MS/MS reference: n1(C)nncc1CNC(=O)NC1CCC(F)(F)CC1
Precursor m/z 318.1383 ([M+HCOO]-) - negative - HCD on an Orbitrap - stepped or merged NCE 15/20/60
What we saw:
strong (>30%): 272.133 44.998
medium (5-30%): 318.138 54.034 252.127 41.998 82.041
